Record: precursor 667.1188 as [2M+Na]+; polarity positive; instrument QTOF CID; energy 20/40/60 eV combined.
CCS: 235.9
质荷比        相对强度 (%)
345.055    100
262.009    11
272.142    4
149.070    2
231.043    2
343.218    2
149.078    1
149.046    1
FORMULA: C14H15ClN4OS
GROUPS: lactam; thioether; benzene ring; aryl chloride
SMILES: Cn1cnnc1SC1CCCN(c2ccccc2Cl)C1=O
